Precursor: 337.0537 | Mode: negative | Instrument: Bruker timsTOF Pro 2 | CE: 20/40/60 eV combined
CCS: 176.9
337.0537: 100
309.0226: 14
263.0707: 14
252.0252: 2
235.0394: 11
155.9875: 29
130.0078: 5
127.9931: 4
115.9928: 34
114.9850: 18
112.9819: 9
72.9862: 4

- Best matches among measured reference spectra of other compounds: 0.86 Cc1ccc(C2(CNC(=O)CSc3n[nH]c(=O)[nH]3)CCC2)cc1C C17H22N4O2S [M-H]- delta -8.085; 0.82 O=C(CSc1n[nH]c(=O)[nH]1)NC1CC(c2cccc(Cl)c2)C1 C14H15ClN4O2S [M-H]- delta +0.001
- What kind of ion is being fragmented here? [M-H]-
- Exact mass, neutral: 338.0604
- Formula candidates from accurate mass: C14H15ClN4O2S (+1.6 ppm), C12H16F6S2 (+3.6 ppm), C20H10N4S (-4.9 ppm), C16H16Cl2N2O2 (+6.2 ppm), C9H21ClFN2O4PS (-6.6 ppm); 117 CHNOPSFCl formulas within 10 ppm
- Composition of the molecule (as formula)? C14H15ClN4O2S
- Main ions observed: 309.0226 C12H10ClN4O2S-; 155.9875 C4H2N3O2S-; 115.9928 C2H2N3OS-
- Give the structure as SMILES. C1CCC1(NC(=O)CSc1n[nH]c(=O)[nH]1)c1ccc(Cl)cc1
